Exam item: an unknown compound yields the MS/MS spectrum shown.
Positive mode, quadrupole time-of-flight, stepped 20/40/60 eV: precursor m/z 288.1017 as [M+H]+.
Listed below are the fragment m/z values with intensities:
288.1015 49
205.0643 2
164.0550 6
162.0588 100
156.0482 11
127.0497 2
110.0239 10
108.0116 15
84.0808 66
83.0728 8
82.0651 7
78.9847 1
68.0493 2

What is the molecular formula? C11H17N3O4S. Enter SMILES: Cc1cc(C(=O)NC2CCCN(S(C)(=O)=O)C2)no1.
